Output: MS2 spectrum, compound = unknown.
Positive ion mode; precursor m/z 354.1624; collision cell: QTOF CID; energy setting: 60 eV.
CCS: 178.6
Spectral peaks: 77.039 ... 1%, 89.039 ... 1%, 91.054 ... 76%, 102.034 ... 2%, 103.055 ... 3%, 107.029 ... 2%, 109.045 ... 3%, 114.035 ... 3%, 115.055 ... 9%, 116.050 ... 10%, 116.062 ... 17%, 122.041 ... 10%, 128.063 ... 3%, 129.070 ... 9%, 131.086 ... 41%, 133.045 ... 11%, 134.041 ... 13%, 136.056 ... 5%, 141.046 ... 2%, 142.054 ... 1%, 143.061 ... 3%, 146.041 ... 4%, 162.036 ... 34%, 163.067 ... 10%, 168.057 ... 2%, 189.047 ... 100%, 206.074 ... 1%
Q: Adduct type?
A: [M+H]+
Q: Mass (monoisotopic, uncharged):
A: 353.1540
Q: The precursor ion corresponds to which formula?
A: C20H21FN3O2+
Q: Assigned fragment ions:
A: 189.047 C10H6FN2O+; 163.067 C9H8FN2+; 131.086 C10H11+; 116.050 C8H6N+; 91.054 C7H7+
Q: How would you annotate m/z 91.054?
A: C7H7+
Q: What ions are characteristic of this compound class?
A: 109.045 = fluorobenzyl; 91.054 = benzyl/tropylium
Q: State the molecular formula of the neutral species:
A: C20H20FN3O2
Q: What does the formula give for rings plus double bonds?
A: 12
Q: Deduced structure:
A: c1ccc(F)c(-c2n[nH]cc2C(=O)NC(CCCO)c2ccccc2)c1
Q: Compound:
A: 3-(2-fluorophenyl)-N-(4-hydroxy-1-phenylbutyl)-1H-pyrazole-4-carboxamide
